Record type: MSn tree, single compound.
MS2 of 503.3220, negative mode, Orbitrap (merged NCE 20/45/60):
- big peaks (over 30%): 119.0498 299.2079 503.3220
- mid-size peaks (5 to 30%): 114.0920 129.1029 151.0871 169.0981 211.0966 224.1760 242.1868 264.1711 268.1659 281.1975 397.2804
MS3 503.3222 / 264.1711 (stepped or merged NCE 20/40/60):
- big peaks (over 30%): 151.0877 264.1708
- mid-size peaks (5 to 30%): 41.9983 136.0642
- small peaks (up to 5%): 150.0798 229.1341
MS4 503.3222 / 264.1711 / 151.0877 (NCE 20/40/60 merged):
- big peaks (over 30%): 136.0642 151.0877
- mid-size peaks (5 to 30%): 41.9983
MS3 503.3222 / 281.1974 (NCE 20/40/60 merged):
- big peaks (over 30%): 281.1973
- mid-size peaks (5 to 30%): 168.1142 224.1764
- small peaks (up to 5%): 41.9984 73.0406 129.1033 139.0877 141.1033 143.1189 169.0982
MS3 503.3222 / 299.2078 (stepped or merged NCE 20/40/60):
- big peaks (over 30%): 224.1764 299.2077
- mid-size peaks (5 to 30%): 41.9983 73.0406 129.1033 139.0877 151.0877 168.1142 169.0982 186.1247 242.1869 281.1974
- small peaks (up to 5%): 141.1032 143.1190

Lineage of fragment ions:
C27H43N4O5-, minus C13H21NO3 gives C14H22N3O2-, minus C6H11NO gives C8H11N2O-
C27H43N4O5-, minus C13H18O3 gives C14H25N4O2-
C27H43N4O5-, minus C13H16O2 gives C14H27N4O3-
Question: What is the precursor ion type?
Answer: [M-H]-
Question: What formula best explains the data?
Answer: C27H44N4O5
Question: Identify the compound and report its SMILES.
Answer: C(c1ccc(O)cc1)C(NC(=O)CCCCC)C(=O)NC(C(=O)NCCCCCC(N)=O)C(C)CC
Question: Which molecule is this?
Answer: dihexa
